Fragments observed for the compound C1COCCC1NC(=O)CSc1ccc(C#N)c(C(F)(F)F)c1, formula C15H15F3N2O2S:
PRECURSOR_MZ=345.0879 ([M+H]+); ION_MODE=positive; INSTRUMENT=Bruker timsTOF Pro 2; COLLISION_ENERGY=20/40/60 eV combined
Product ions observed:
      mass     height
=====================
    85.065         24
   102.092         14
   152.031         12
   196.003         20
   216.010         27
   261.031         55
   345.089        100
